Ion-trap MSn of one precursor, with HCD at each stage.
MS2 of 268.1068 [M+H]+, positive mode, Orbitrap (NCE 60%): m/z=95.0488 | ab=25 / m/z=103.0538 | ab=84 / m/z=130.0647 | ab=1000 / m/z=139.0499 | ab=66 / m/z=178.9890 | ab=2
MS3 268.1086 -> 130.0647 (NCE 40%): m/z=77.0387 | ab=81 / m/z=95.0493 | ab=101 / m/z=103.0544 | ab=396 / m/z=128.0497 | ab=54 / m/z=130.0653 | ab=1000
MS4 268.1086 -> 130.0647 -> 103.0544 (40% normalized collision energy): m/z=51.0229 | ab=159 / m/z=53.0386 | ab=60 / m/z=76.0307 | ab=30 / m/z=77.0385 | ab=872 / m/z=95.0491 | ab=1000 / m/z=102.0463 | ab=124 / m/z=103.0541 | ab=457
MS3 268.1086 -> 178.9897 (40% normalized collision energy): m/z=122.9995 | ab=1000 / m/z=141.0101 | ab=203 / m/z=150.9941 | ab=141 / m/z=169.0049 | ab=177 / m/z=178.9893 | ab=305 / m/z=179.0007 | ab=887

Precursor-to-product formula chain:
C15H14N3O2+ -(C6H6N2O2)-> C9H8N+ -(CHN)-> C8H7+
{"formula": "C15H13N3O2", "smiles": "O=C(NCc1cc2ccccc2[nH]1)c1cc[nH]c(=O)c1"}
